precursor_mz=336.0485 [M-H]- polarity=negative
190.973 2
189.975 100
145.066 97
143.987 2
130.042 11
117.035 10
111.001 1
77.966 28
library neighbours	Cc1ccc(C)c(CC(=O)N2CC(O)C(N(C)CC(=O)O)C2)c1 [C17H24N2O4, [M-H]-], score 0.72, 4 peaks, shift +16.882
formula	C14H15N3O3S2
smiles	NS(=O)(=O)c1cnc(N2CC=C(c3ccc(O)cc3)CC2)s1
instrument	Bruker timsTOF Pro 2
collision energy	stepped 20/40/60 eV
ccs	186.9
